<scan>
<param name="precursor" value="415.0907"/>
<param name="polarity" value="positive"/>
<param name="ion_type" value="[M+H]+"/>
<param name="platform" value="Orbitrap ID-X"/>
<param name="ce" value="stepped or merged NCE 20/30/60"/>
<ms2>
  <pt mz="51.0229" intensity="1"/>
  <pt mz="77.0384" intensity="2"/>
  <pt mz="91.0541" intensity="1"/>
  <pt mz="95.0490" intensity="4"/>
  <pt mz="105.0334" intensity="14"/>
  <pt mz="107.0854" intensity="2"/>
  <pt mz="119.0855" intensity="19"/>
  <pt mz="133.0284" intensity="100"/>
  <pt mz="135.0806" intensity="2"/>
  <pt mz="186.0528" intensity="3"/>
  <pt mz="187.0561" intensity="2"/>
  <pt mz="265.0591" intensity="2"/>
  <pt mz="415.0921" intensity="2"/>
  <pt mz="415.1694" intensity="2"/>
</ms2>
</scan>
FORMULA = C21H13F3N2O4
SMILES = O=C1OC(OC(=O)c2cccnc2Nc2cccc(C(F)(F)F)c2)c2ccccc21
NAME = Talniflumate
